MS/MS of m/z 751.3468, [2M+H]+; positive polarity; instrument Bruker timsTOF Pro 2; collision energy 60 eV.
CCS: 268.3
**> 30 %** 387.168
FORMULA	C21H21N5O2
